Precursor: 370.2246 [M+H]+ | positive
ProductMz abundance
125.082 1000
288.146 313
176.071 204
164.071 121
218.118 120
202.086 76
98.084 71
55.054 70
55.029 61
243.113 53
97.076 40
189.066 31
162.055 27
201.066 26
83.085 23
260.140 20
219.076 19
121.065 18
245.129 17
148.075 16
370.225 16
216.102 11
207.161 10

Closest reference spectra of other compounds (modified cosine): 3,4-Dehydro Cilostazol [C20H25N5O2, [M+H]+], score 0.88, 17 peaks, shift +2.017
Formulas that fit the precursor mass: C15H30F3N5S (-0.2 ppm), C12H29ClFN9O (+1.5 ppm), C20H27N5O2 (+2.3 ppm), C14H29F2N5O4 (-3.9 ppm); 17 CHNOPSFCl formulas within 5 ppm
What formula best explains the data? C20H27N5O2
Determine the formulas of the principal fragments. 288.146 C14H18N5O2+; 176.071 C10H10NO2+; 125.082 C5H9N4+
Superclass/class: Quinolones and derivatives
Deduced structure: O=C1CCc2cc(OCCCCc3nnnn3C3CCCCC3)ccc2N1
Which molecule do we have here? cilostazol
Instrument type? Orbitrap ID-X
Collision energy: 30% (normalized)
